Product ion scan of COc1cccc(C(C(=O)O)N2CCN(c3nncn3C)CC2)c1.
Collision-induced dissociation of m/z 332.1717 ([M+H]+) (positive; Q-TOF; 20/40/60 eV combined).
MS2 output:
77.0397 (3), 94.0423 (6), 99.0677 (8), 109.0656 (14), 111.0677 (9), 125.0832 (20), 145.0657 (6), 165.0556 (5), 168.1254 (66), 188.1079 (4), 286.1670 (27), 332.1721 (100)
Ion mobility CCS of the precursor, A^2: 175.2
